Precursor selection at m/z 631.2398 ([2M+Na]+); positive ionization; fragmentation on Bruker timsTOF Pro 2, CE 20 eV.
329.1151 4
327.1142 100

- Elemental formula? C16H20N2O2S
- Write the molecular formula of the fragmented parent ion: C32H40N4NaO4S2+
